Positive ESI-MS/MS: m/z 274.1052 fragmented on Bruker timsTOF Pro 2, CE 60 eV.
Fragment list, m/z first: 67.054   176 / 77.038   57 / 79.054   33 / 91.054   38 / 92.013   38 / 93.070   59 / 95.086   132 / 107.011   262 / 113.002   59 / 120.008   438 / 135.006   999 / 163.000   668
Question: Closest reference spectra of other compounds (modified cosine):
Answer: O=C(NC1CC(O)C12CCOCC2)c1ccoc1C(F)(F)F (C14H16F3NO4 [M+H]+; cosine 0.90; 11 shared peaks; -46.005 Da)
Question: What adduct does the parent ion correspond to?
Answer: [M+H-H2O]+
Question: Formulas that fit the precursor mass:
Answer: C13H16F3NO3 (+0.9 ppm), C8H14FN7O4 (-2.2 ppm), C9H15F2N7S (+2.5 ppm), C16H18FNOS (-2.8 ppm), C6H19F2N7S2 (-9.1 ppm); 31 CHNOPSFCl formulas within 10 ppm
Question: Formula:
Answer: C13H16F3NO3
Question: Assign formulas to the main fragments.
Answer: 163.000 C6H2F3O2+; 135.006 C5H2F3O+; 120.008 C6H2NO2+; 107.011 C4H2F3+; 67.054 C5H7+
Question: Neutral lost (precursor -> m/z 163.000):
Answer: C7H13N
Question: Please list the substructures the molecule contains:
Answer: amide, alcohol, furan, trifluoromethyl
Question: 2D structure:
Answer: O=C(NCC1CCCCC1O)c1ccoc1C(F)(F)F
Question: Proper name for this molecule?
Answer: N-{[(1R,2S)-2-hydroxycyclohexyl]methyl}-2-(trifluoromethyl)furan-3-carboxamide
